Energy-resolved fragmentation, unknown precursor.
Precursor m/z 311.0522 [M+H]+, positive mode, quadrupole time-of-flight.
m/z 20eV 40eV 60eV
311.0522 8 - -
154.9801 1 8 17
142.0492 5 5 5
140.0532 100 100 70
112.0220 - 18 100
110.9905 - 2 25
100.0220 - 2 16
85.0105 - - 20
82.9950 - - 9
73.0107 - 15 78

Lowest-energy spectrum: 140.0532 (C7H10NS+) on top. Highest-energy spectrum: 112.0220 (C5H6NS+) on top.
FRAGMENTS: 154.9801 C6H3O3S+, 140.0532 C7H10NS+, 112.0220 C5H6NS+, 110.9905 C5H3OS+, 100.0220 C4H6NS+, 85.0105 C4H5S+
FORMULA: C13H14N2O3S2
SMILES: CCC(NC(=O)c1ccc(C(=O)O)s1)c1ncc(C)s1
